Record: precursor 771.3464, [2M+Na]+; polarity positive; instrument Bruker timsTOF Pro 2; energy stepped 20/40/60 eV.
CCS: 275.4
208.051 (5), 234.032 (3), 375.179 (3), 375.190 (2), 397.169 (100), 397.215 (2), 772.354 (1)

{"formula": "C19H26N4O2S", "precursor_ion": "C38H52N8NaO4S2+", "smiles": "CC(C)Cc1ccccc1CNC(=O)Nc1nnc(C2CCOCC2)s1"}
